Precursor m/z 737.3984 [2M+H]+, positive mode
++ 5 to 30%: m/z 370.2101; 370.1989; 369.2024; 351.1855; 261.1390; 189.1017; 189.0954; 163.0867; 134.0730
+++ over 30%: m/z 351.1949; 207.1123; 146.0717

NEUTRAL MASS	368.1961
FORMULA	C19H24N6O2
FRAGMENTS	369.2024 C19H25N6O2+, 207.1123 C11H15N2O2+, 189.1017 C11H13N2O+, 163.0867 C9H11N2O+, 146.0717 C8H8N3+, 134.0730 C7H8N3+
GROUPS	amide, pyridine, pyrazole
SMILES	CCn1nc2c(c1C(=O)NCc1nnc3ccc(C)cn13)CC(C)OC2C
INSTRUMENT	Bruker timsTOF Pro 2
COLLISION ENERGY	60 eV
CCS	271.4
